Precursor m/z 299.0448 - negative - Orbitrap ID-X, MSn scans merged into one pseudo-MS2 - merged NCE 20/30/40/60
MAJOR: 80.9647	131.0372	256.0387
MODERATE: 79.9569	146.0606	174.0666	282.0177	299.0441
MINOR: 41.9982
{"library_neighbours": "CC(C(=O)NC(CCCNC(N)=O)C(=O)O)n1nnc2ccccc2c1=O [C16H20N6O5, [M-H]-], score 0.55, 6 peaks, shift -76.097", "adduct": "[M-H]-", "candidate_formulas": "C8H9ClF4N6 (+2.5 ppm), C10H12N4O5S (-2.5 ppm), C11H13N2O6P (+3.2 ppm), C15H18Cl2S (+4.8 ppm); 33 CHNOPSFCl formulas within 5 ppm", "formula": "C10H12N4O5S", "class": "Indoles and derivatives", "name": "Carbazochrome sulfonic acid", "smiles": "CN1c2cc(O)c(N=NC(N)=O)cc2CC1S(=O)(=O)O"}
